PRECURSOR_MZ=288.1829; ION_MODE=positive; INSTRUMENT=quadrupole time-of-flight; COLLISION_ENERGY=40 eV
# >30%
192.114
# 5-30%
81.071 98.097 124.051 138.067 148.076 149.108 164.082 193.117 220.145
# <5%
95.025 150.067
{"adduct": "[M+H]+", "formula": "C15H21N5O", "smiles": "C(C1CCN(c2cc(OCC)ncn2)CC1)n1cccn1", "name": "4-ethoxy-6-{4-[(1H-pyrazol-1-yl)methyl]piperidin-1-yl}pyrimidine"}
